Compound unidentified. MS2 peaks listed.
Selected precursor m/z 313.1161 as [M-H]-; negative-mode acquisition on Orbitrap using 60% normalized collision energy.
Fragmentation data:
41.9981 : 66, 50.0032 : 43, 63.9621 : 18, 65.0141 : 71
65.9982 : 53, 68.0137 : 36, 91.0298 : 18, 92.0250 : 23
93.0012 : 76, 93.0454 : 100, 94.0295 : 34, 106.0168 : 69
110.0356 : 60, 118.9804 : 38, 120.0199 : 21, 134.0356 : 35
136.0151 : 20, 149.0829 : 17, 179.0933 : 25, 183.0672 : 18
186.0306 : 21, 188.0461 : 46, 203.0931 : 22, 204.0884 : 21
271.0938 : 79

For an [M-H]- ion, the uncharged species has mass 313.1161 + 1.0073 = 314.1234 Da.
Got 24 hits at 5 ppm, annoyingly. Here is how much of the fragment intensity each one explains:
C13H22N4OS2 -0.4 ppm, 77%
C13H14N8O2 -1.9 ppm, 87%
C12H18N4O6 +2.4 ppm, 77%
With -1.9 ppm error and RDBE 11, C13H14N8O2 fits the fragments better than the alternatives.
Assigned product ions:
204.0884 C9H10N5O-, loss of C4H3N3O
134.0356 C6H4N3O-, loss of C7H9N5O
92.0250 C4H2N3-, loss of C9H11N5O2
68.0137 C3H2NO-, loss of C10H11N7O
65.9982 C3NO-, loss of C10H13N7O
65.0141 C3HN2-, loss of C10H12N6O2
41.9981 CNO-, loss of C12H13N7O; cyanate
The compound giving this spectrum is Molidustat, C13H14N8O2, SMILES O=c1c(-n2ccnn2)c[nH]n1-c1cc(N2CCOCC2)ncn1.
Compound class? Organic nitrogen compounds > Organonitrogen compounds > Amines
